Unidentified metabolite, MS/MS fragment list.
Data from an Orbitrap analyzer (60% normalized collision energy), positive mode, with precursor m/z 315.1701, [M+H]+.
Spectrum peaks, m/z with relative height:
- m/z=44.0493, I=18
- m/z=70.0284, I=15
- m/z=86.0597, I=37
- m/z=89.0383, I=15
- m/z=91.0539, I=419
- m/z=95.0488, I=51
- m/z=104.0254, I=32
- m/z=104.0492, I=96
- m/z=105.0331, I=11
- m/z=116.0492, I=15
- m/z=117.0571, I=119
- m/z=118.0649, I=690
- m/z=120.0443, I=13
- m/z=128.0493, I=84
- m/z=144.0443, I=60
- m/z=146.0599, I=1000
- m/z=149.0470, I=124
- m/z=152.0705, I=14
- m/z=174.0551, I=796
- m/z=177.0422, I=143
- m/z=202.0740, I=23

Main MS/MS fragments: 174.0551 C10H8NO2+; 146.0599 C9H8NO+; 118.0649 C8H8N+
Note: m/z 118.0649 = C8H8N+
Anyone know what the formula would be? C18H22N2O3
Double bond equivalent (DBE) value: 9
Write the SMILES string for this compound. C1OCCN(C(=O)c2[nH]c3ccccc3c2OC)C1CC1CC1
